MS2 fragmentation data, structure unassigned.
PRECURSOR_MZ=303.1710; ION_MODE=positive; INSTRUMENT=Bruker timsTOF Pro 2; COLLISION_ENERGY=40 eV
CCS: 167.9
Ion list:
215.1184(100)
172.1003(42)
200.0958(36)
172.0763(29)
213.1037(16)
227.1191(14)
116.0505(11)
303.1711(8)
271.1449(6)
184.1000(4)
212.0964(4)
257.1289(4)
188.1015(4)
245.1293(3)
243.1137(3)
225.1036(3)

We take [M+H]+, so the intact neutral weighs 303.1710 - 1.0073 = 302.1637 Da.
The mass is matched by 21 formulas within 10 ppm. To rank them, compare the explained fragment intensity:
C17H22N2O3 +2.3 ppm, 98%
C10H19FN8O2 +7.4 ppm, 96%
C15H19FN6 -6.0 ppm, 93%
C11H23N6O2P +5.7 ppm, 86%
Tie-break: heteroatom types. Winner C17H22N2O3 (+2.3 ppm, RDBE 8); runner-up C10H19FN8O2 needs more element kinds.
Working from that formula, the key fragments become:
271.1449 C16H19N2O2+, loss of methanol (CH4O)
227.1191 C14H15N2O+, loss of C3H8O2
215.1184 C13H15N2O+, loss of C4H8O2
213.1037 C13H13N2O+, loss of C4H10O2
200.0958 C12H12N2O+, loss of C5H11O2
172.1003 C11H12N2+, loss of C6H11O3
172.0763 C11H10NO+, loss of C6H13NO2
Structural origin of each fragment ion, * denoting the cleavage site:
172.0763 *c1nc2ccc(OC)cc2cc1C
The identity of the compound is COCC1CN(c2nc3ccc(OC)cc3cc2C)CCO1, formula C17H22N2O3.
